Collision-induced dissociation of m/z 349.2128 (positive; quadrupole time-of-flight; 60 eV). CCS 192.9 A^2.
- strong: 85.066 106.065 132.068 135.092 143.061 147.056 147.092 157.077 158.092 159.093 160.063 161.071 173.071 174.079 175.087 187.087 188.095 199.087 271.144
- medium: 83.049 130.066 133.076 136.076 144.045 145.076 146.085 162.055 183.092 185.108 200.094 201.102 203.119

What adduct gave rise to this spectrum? [M+H]+
Empirical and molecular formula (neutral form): C19H28N2O4
Which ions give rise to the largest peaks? 175.087 C10H11N2O+, 174.079 C10H10N2O+, 161.071 C9H9N2O+, 157.077 C10H9N2+, 143.061 C9H7N2+, 135.092 C8H11N2+, 106.065 C7H8N+, 85.066 C5H9O+
Groups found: amide; methoxy; benzene ring
What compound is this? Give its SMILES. C1COCCC1(OC)C(=O)Nc1cc(NC(=O)C(C)(C)C)ccc1C
